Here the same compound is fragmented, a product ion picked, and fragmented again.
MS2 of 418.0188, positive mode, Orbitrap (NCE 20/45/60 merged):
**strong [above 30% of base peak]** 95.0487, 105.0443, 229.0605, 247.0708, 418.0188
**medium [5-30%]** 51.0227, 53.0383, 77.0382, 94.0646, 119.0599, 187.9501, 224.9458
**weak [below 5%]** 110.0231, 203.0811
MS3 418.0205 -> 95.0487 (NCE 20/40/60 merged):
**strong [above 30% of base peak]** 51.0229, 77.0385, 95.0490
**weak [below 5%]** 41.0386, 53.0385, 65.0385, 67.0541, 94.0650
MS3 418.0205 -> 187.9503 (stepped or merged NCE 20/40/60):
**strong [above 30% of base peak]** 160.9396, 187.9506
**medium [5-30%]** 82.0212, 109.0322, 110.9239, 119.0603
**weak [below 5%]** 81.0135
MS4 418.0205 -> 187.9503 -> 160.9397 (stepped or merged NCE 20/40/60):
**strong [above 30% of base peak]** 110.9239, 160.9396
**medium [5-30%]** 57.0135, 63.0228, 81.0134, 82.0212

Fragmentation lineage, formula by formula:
C18H14BrFN3O3+ -(C12H10N2O3)-> C6H4BrFN+ -(CHN)-> C5H3BrF+
Q: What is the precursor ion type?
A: [M+H]+
Q: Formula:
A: C18H13BrFN3O3
Q: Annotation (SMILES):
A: c1(=O)cc(OC)c(C(=O)Nc2ccc(Br)cc2F)nn1-c1ccccc1
Q: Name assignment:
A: N-(4-bromo-2-fluorophenyl)-4-methoxy-6-oxo-1-phenyl-1,6-dihydropyridazine-3-carboxamide
